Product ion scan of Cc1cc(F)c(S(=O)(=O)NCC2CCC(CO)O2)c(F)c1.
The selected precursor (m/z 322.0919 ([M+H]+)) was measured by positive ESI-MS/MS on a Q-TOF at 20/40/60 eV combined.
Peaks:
<77.0390, 19> "C6H5+"
<79.0544, 33> "C6H7+"
<95.0295, 8> "C6H4F+"
<97.0650, 35> "C6H9O+"
<101.0200, 14>
<107.0296, 10> "C7H4F+"
<115.0359, 10> "C6H5F2+"
<127.0359, 57> "C7H5F2+"
<143.0310, 46>
<190.9978, 100> "C7H5F2O2S+"
<208.0243, 25> "C7H8F2NO2S+"
<220.0242, 39> "C8H8F2NO2S+"
<234.0403, 10> "C9H10F2NO2S+"
<246.0401, 25> "C10H10F2NO2S+"
<260.0555, 8> "C11H12F2NO2S+"
<322.0928, 8> "C13H18F2NO4S+"
Ion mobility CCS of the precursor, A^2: 174.6
